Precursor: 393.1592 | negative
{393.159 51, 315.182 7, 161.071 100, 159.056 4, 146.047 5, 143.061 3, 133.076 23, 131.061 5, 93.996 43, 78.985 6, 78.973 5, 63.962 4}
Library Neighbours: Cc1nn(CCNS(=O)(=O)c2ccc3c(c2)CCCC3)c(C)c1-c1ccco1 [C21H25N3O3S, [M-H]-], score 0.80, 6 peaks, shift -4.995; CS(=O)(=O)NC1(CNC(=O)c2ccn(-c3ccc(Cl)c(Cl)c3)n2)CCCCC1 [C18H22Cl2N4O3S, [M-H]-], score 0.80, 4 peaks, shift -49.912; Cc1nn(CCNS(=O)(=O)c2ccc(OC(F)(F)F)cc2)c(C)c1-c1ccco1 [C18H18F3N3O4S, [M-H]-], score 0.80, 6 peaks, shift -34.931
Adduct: [M-H]-
Formula: C18H26N4O4S
Smiles: Cc1nn(CCNC(=O)C2CCN(S(C)(=O)=O)CC2)c(C)c1-c1ccco1
Instrument: Orbitrap ID-X
Collision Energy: stepped or merged NCE 20/30/60
